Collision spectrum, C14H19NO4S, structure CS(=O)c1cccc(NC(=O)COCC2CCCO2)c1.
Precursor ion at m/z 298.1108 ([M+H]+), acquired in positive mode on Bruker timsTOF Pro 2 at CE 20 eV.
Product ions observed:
71.0500 | 2 = C4H7O+ / 73.0654 | 3 = C4H9O+ / 83.0501 | 5 = C5H7O+ / 85.0656 | 56 = C5H9O+ / 115.0760 | 77 = C6H11O2+ / 156.0480 | 8 = C7H10NOS+ / 168.0485 | 19 = C8H10NOS+ / 199.0316 | 2 = C8H9NO3S+ / 214.0542 | 100 = C9H12NO3S+ / 298.1117 | 54 = C14H20NO4S+
Collision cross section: 171.0
